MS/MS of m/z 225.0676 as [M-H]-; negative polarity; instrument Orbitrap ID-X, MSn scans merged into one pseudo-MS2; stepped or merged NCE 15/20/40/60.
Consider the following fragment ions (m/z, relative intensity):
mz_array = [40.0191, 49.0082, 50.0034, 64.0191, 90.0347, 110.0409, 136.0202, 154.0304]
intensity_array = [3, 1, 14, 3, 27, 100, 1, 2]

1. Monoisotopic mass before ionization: 226.0754
2. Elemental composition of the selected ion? C10H10FN2O3-
3. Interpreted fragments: 110.0409 C6H5FN-; 90.0347 C6H4N-
4. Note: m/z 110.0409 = C6H5FN-
5. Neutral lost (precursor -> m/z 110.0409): C4H5NO3
6. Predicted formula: C10H11FN2O3
7. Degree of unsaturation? 6
8. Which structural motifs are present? carboxylic acid; urea; benzene ring; aryl fluoride
9. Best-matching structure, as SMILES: N(C(=O)NCC)c1cccc(F)c1C(=O)O
